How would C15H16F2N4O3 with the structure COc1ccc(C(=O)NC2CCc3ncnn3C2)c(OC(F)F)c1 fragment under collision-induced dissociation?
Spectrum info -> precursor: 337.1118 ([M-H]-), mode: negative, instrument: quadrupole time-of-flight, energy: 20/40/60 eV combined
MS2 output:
**+++ (30-100%)** 287.1154 [C14H15N4O3-]
**++ (5-30%)** 108.0221 / 135.0090 / 136.0169 / 137.0835 [C6H9N4-] / 166.0515 [C8H8NO3-] / 272.0915 [C13H12N4O3-]
**+ (0-5%)** 133.0171
Ion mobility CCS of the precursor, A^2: 176.7
